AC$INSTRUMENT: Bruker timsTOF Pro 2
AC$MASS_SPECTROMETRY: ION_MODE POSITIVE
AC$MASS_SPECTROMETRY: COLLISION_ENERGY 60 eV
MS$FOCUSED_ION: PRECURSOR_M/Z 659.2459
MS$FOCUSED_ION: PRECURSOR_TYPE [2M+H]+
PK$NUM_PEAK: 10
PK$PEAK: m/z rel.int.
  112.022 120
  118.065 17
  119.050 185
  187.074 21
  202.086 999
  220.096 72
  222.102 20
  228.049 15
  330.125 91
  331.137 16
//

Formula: C17H19N3O2S
Groups: amide; lactam; benzene ring; thiazole
Smiles: Cc1csc(CNC(=O)c2cccc(CN3CCCC3=O)c2)n1
Name: N-[(4-methyl-1,3-thiazol-2-yl)methyl]-3-[(2-oxopyrrolidin-1-yl)methyl]benzamide
